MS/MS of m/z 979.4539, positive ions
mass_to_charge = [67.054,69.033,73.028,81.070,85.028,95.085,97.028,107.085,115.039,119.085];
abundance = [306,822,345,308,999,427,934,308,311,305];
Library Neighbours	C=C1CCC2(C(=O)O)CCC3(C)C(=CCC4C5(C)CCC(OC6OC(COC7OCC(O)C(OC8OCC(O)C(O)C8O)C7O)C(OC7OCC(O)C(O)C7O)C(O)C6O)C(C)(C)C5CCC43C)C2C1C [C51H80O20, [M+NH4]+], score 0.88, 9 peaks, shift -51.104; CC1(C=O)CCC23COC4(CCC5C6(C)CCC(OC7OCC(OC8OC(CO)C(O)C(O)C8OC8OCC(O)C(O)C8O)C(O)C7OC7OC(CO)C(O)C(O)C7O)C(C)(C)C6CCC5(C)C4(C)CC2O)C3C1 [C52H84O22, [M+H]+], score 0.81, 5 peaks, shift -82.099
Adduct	[M+H]+
Formula	C46H74O20S
Precursor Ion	C46H75O20S+
Rdbe	10
Class	Lipids and lipid-like molecules > Prenol lipids
Np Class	Terpenoids > Triterpenoids
Groups	alcohol, sulfate ester, glycoside, steroid-type tetracycle
Smiles	CC(C)=CC1COC23CC4(CO2)C(CCC2C5(C)CCC(OC6OCC(O)C(OC7OC(COS(=O)(=O)O)C(O)C(O)C7O)C6OC6OC(CO)C(O)C6O)C(C)(C)C5CCC24C)C3C1(C)O
Name	Bacopaside I
Main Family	Plantaginaceae
Instrument	Orbitrap ID-X
Collision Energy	60% (normalized)
